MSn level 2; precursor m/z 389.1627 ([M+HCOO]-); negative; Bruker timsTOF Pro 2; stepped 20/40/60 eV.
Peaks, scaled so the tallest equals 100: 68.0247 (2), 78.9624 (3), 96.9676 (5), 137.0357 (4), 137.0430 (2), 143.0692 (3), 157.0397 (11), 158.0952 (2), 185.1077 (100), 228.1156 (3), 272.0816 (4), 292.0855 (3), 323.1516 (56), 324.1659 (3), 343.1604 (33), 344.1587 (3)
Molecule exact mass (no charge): 344.1649
Looking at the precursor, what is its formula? C19H22FN4O4-
Annotate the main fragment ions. 343.1604 C18H20FN4O2-; 323.1516 C18H19N4O2-; 185.1077 C12H13N2-; 137.0357 C6H5N2O2-
Formula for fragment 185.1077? C12H13N2-
What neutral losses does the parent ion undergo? CH2O2 (formic acid from the adduct) to 343.1604
Determine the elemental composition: C18H21FN4O2
Total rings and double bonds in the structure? 10
Functional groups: amide, benzene ring, pyrrolidine, pyrazole
Any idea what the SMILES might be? Cc1ccc(C)c(-n2ncc(C(=O)N3CC(F)CC3C(N)=O)c2C)c1
